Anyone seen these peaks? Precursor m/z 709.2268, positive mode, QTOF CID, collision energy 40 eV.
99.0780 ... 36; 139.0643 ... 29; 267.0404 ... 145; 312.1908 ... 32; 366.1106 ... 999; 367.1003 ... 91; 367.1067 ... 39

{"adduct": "[2M+Na]+", "formula": "C14H21N3O5S", "rdbe": "6", "groups": "carboxylic acid, amide, thioether", "smiles": "Cc1cc(NC(=O)C(C)SCC(=O)NC(C(=O)O)C(C)C)no1"}
